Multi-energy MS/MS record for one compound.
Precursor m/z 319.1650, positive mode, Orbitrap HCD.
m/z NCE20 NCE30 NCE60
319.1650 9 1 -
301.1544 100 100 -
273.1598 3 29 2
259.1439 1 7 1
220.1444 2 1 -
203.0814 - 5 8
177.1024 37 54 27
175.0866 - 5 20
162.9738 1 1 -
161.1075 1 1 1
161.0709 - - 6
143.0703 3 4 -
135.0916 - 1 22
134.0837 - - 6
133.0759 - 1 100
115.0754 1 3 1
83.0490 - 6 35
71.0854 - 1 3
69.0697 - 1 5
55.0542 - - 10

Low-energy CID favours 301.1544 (C17H21N2O3+), whereas high-energy CID favours 133.0759 (C8H9N2+).
ADDUCT: [M+H]+
FRAGMENTS: 301.1544 C17H21N2O3+; 273.1598 C16H21N2O2+; 177.1024 C10H13N2O+; 175.0866 C10H11N2O+; 135.0916 C8H11N2+; 133.0759 C8H9N2+; 83.0490 C5H7O+
FORMULA: C17H22N2O4
SMILES: CC(=O)N1CCc2cc(NC(=O)CC(C)(C)CC(=O)O)ccc21
